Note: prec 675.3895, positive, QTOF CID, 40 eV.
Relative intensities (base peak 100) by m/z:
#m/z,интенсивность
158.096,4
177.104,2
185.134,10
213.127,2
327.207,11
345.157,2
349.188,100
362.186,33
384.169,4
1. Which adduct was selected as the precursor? [2M+Na]+
2. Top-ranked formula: C20H26N2O2
3. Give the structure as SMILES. NC(=O)C1CCN(C(=O)C2(Cc3ccccc3)CC3CCC2C3)C1
4. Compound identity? 1-{2-benzylbicyclo[2.2.1]heptane-2-carbonyl}pyrrolidine-3-carboxamide
